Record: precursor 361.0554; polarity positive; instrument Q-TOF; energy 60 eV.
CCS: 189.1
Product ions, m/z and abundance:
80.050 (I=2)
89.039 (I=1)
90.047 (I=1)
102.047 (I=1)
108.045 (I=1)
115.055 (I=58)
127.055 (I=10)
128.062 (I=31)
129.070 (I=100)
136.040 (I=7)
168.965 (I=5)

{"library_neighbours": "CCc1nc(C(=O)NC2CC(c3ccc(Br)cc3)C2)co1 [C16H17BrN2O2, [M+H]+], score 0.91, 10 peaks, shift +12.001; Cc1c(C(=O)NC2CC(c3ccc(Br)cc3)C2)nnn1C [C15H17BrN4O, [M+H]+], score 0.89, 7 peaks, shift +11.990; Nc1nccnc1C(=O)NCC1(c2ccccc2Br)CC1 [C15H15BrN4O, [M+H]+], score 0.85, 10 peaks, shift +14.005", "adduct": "[M+H]+", "neutral_mass": "360.0473", "formula": "C17H17BrN2O2", "fragments": "136.040 C7H6NO2+, 129.070 C10H9+, 128.062 C10H8+, 127.055 C10H7+, 115.055 C9H7+", "smiles": "O=C(NC1CC(c2ccc(Br)cc2)C1)c1coc(C2CC2)n1"}
